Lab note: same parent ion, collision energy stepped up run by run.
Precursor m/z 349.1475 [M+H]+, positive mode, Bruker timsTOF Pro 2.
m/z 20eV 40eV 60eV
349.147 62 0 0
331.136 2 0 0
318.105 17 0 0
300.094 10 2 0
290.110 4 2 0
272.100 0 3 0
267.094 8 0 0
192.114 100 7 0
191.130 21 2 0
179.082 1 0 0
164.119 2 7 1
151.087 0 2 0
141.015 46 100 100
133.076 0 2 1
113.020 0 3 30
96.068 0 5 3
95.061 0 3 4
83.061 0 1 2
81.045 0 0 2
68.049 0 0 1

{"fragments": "318.105 C16H14F2N3O2+; 300.094 C16H12F2N3O+; 141.015 C7H3F2O+; 113.020 C6H3F2+", "formula": "C17H18F2N4O2", "smiles": "CN1C(=O)CCC(NC(=O)c2c(F)cccc2F)C1c1ccnn1C", "name": "rac-2,6-difluoro-N-[(2R,3R)-1-methyl-2-(1-methyl-1H-pyrazol-5-yl)-6-oxopiperidin-3-yl]benzamide"}
